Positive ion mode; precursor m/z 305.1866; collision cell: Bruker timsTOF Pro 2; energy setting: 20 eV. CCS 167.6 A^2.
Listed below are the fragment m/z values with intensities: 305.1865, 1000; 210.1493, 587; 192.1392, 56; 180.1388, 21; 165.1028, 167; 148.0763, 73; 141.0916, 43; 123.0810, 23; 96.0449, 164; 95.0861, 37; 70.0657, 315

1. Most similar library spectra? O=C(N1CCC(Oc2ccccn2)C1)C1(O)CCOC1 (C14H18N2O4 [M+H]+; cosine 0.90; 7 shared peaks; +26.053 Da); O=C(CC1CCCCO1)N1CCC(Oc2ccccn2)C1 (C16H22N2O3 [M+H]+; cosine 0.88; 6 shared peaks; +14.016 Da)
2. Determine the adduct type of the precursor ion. [M+H]+
3. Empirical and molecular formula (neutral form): C17H24N2O3
4. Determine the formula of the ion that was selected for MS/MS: C17H25N2O3+
5. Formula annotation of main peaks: 210.1493 C12H20NO2+, 165.1028 C9H13N2O+, 70.0657 C4H8N+
6. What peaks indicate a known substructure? 70.0657 = pyrrolinium (proline/pyrrolidine immonium)
7. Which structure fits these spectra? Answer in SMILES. O=C(CCC1CCOCC1)N1CCC(Oc2ccccn2)C1
8. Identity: 3-(oxan-4-yl)-1-[3-(pyridin-2-yloxy)pyrrolidin-1-yl]propan-1-one
